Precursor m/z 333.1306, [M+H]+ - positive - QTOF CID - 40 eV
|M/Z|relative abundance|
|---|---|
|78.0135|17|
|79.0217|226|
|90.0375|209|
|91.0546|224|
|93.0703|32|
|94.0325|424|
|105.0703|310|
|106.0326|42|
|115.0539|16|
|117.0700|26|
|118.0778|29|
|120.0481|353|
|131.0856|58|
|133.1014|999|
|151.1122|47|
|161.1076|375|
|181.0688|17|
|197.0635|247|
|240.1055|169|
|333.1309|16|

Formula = C14H24N2O3S2
Groups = sulfonamide, benzene ring
Smiles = CC(C)(C)c1ccc(S(=O)(=O)NCCN=S(C)(C)=O)cc1
